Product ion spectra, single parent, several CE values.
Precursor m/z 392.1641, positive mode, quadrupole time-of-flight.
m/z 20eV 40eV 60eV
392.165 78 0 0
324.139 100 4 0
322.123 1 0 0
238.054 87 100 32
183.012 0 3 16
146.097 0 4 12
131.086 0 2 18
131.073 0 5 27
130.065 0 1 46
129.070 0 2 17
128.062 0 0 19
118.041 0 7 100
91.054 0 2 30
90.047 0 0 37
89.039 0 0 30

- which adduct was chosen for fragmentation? [M+H]+
- Peak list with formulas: 324.139 C15H22N3O3S+; 238.054 C11H12NO3S+; 183.012 C8H7O3S+; 146.097 C10H12N+; 131.073 C9H9N+; 130.065 C9H8N+; 91.054 C7H7+; 90.047 C7H6+
- Best-fit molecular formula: C19H25N3O4S
- SMILES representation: Cc1ccc(S(=O)(=O)NC2CC2)cc1C(=O)N1CCN(C(=O)C2CC2)CC1
